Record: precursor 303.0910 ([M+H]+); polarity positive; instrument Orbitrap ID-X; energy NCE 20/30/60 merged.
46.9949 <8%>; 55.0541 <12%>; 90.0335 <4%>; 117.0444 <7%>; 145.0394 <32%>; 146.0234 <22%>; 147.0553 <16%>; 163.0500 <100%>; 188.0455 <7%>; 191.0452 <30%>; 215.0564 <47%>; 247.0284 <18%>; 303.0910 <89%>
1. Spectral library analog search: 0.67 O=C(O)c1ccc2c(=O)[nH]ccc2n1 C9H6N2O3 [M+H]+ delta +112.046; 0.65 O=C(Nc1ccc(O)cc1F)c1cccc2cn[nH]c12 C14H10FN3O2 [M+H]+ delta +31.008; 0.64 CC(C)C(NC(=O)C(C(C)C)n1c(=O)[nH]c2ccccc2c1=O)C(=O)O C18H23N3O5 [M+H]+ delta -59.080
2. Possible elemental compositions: C14H14N4O2S (-0.1 ppm), C15H20Cl2O2 (-1.0 ppm), C8H17Cl2FN6O (+4.1 ppm); 26 CHNOPSFCl formulas within 5 ppm
3. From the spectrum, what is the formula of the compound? C14H14N4O2S
4. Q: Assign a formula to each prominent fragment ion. 247.0284 C10H7N4O2S+; 215.0564 C10H7N4O2+; 55.0541 C4H7+; 46.9949 CH3S+
5. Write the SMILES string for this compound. [nH]1c(SCCCC)nc(=O)c2nc3ccccc3c(=O)n12
